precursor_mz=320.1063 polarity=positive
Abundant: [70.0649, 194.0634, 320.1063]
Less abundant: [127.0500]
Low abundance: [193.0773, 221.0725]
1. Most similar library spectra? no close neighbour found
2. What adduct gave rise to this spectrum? [M+H]+
3. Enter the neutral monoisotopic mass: 319.0991
4. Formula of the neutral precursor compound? C15H17N3O3S
5. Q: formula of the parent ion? C15H18N3O3S+
6. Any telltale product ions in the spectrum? 70.0649 = pyrrolinium (proline/pyrrolidine immonium)
7. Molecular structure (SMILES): COc1nccnc1OC1CCN(C(=O)Cc2ccsc2)C1
8. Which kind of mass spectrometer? Orbitrap ID-X
9. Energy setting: NCE 15%
